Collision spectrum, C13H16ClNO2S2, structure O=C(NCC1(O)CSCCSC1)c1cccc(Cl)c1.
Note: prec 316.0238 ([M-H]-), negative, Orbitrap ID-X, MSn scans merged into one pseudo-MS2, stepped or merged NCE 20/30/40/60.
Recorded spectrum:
1) (192.022, 999) (C10H7ClNO-)
2) (210.032, 812) (C10H9ClNO2-)
3) (208.017, 533) (C10H7ClNO2-)
4) (153.011, 462) (C8H6ClO-)
5) (164.027, 335) (C9H7ClN-)
6) (98.025, 282) (C4H4NO2-)
7) (222.032, 253) (C11H9ClNO2-)
8) (238.009, 243) (C11H9ClNOS-)
9) (154.006, 206) (C7H5ClNO-)
10) (70.996, 200) (C3H3S-)
11) (316.023, 174) (C13H15ClNO2S2-)
12) (165.011, 156) (C9H6ClO-)
13) (41.998, 153) (CNO-)
14) (70.030, 146) (C3H4NO-)
15) (138.996, 130) (C7H4ClO-)
16) (256.020, 124) (C11H11ClNO2S-)
